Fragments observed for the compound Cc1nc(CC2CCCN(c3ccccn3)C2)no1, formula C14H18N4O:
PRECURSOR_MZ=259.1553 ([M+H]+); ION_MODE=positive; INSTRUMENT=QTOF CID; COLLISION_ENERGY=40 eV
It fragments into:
78.035: 15 [C5H4N+];
79.055: 9 [C6H7+];
95.061: 29 [C5H7N2+];
106.066: 12 [C7H8N+];
107.062: 43 [C6H7N2+];
121.077: 38 [C7H9N2+];
123.093: 33 [C7H11N2+];
133.077: 14 [C8H9N2+];
145.077: 9 [C9H9N2+];
147.093: 14 [C9H11N2+];
159.092: 9 [C10H11N2+];
161.108: 11 [C10H13N2+];
172.088: 14;
173.108: 100 [C11H13N2+];
200.119: 15;
202.135: 11
CCS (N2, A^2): 154.8
